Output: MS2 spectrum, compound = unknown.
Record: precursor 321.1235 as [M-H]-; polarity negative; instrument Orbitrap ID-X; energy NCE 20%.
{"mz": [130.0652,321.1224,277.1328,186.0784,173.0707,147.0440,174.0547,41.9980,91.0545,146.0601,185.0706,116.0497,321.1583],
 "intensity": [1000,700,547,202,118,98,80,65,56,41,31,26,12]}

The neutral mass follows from [M-H]- as 321.1235 + 1.0073 = 322.1308 Da.
Even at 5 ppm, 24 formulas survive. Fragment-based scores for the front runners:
C13H19N6O2P +0.2 ppm, 76%
C9H16F2N8O3 -1.8 ppm, 100%
C12H15FN8O2 +1.8 ppm, 76%
C19H18N2O3 -3.0 ppm, 100%
C10H20FN6O3P -3.3 ppm, 91%
Rather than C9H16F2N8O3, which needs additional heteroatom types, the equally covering C19H18N2O3 is selected (-3.0 ppm, RDBE 12).
Major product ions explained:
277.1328 C18H17N2O-, loss of carbon dioxide (CO2)
186.0784 C11H10N2O-, loss of C8H7O2
173.0707 C10H9N2O-, loss of C9H8O2
147.0440 C9H7O2-, loss of C10H10N2O
130.0652 C9H8N-, loss of C10H9NO3
The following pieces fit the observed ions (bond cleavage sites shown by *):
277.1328 *C(Cc1ccccc1)NC(=O)c1cc2ccccc2n1C
186.0784 *C(*)NC(=O)c1cc2ccccc2n1C
173.0707 *NC(=O)c1cc2ccccc2n1C
147.0440 *C(Cc1ccccc1)C(=O)O
The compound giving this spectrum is EiM08-36801, C19H18N2O3, SMILES c1cccc(CC(NC(=O)c2cc3ccccc3n2C)C(=O)O)c1.
Compound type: Carboxylic acids and derivatives
